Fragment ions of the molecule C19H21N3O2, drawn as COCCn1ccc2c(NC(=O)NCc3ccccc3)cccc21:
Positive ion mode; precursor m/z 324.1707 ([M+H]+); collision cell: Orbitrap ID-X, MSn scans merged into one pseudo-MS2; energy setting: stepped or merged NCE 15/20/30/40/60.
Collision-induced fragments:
65.038 28
91.054 100
108.081 43
131.060 3
132.068 5
132.081 3
145.076 3
159.092 10
185.071 3
229.097 9
307.144 22
324.171 30
